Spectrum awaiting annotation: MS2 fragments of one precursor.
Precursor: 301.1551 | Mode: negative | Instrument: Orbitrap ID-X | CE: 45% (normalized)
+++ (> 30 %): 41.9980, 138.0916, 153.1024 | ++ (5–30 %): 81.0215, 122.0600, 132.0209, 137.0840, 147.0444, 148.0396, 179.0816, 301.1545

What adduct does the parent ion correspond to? [M-H]-
Top-ranked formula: C17H22N2O3
Annotation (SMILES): COc1ccc(CC(=O)NNC2=CC(=O)CC(C)(C)C2)cc1
